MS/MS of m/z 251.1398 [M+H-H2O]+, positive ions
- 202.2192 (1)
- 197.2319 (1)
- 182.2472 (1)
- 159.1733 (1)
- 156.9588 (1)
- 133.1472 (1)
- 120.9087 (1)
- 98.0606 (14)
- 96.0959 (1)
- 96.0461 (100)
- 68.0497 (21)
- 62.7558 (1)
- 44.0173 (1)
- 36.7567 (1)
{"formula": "C13H20N2O4", "fragments": "98.0606 C5H8NO+, 96.0461 C5H6NO+, 68.0497 C4H6N+", "smiles": "CCC(CC)(CNC(=O)c1oc(C)nc1C)C(=O)O", "instrument": "Bruker timsTOF Pro 2", "collision_energy": "60 eV", "ccs": "155.7"}
